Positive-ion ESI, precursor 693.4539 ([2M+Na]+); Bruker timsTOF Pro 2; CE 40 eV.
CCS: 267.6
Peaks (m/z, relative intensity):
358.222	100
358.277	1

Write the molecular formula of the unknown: C17H29N5O2. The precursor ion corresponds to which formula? C34H58N10NaO4+.
